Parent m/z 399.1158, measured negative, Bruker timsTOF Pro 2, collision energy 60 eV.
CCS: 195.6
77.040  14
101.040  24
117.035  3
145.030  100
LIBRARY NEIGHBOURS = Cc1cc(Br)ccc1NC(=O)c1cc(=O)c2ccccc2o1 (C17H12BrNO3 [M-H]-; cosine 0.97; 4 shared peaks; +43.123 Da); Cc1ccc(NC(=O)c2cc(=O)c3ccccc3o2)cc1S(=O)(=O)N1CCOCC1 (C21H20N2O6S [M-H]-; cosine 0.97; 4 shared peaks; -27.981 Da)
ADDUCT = [M-H]-
FORMULA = C21H18F2N2O4
FRAGMENTS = 145.030 C9H5O2-, 117.035 C8H5O-, 101.040 C8H5-, 77.040 C6H5-
SMILES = O=C(NC1CCN(c2ccccc2OC(F)F)C1)c1cc(=O)c2ccccc2o1
